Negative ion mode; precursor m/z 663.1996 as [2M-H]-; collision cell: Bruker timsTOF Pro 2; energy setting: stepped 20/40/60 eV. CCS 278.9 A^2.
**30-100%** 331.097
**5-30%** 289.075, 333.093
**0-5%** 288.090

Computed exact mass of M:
332.1040
MolecularFormula:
C16H17ClN4O2
Calculate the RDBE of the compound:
10
Please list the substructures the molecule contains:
amide; benzene ring; pyrrolidine; pyrimidine; aryl chloride
Annotated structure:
Cc1c(Cl)cccc1C(=O)N1CCC(c2cc(O)nc(N)n2)C1
